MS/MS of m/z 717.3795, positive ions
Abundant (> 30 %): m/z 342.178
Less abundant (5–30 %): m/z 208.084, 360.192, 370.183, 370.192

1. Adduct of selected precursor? [2M+Na]+
2. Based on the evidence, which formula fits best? C17H25N5O3
3. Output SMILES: CCOc1ccc(NC(=O)Cn2nnnc2C(C)(C)C)cc1OCC
4. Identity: 2-(5-tert-butyl-1H-1,2,3,4-tetrazol-1-yl)-N-(3,4-diethoxyphenyl)acetamide
5. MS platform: Bruker timsTOF Pro 2
6. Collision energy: 40 eV
7. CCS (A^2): 266.6
